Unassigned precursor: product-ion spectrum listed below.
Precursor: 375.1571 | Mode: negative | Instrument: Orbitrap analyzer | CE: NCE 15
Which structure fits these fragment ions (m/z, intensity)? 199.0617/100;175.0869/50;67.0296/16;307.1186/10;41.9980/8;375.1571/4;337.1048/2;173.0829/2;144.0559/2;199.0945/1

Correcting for [M-H]-, the parent compound comes out at 375.1571 + 1.0073 = 376.1644 Da.
Elemental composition C20H20N6O2 (-1.1 ppm, RDBE 14), picked from 55 formulas within 5 ppm.
Subformula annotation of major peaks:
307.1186 C17H15N4O2-, loss of C3H4N2
199.0617 C10H7N4O-, loss of C10H12N2O
175.0869 C10H11N2O-, loss of C10H8N4O
67.0296 C3H3N2-, loss of C17H16N4O2
41.9980 CNO-, loss of C19H19N5O; cyanate
Putative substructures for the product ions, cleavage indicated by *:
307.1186 *c1ncccc1CNC(=O)Nc1cccc(C(=O)NC2CC2)c1
199.0617 *C(=O)NCc1cccnc1-n1ccnc1
175.0869 *Nc1cccc(C(=O)NC2CC2)c1
67.0296 *n1ccnc1
Note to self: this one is O=C(NCc1cccnc1-n1ccnc1)Nc1cccc(C(=O)NC2CC2)c1, C20H20N6O2.
